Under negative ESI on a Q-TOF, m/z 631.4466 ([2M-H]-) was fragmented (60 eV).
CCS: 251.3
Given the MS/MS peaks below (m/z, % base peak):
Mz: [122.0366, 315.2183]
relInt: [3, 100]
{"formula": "C18H28N4O", "groups": "amide", "smiles": "CCC(NC(=O)CCc1nnc[nH]1)C12CC3CC(CC(C3)C1)C2", "name": "N-[1-(adamantan-1-yl)propyl]-3-(4H-1,2,4-triazol-3-yl)propanamide"}
